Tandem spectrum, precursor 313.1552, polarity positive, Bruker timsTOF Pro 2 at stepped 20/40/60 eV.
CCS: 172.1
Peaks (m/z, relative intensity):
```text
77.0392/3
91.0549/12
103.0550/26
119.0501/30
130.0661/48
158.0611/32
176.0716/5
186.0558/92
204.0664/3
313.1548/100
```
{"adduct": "[M+H]+", "formula": "C18H20N2O3", "groups": "amide, benzene ring, pyrrolidine", "smiles": "Cc1ccc(-c2ocnc2C(=O)N2CCC3(CCOC3)C2)cc1", "name": "7-[5-(4-methylphenyl)-1,3-oxazole-4-carbonyl]-2-oxa-7-azaspiro[4.4]nonane"}
